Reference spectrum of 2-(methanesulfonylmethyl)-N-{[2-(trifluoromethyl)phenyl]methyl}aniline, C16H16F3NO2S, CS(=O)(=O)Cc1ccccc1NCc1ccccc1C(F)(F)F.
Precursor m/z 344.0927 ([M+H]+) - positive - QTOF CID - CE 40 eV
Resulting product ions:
- big peaks, over 30%: 244.0939
- mid-size peaks, 5 to 30%: 264.0999; 224.0874; 204.0811; 159.0420; 106.0656; 91.0547
- small peaks, up to 5%: 134.0407; 109.0451
CCS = 169.5
